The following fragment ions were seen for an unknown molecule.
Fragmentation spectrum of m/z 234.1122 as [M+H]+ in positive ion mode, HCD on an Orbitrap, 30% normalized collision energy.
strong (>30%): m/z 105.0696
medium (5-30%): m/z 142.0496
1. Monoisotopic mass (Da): 233.1052
2. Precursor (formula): C13H16NO3+
3. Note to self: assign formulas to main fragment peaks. 142.0496 C6H8NO3+; 105.0696 C8H9+
4. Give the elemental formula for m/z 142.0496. C6H8NO3+
5. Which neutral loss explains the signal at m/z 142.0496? C7H8
6. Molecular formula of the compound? C13H15NO3
7. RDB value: 7
8. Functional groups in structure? carboxylic acid; lactam; benzene ring
9. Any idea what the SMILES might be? Cc1ccc(CN2CC(C(=O)O)CC2=O)cc1
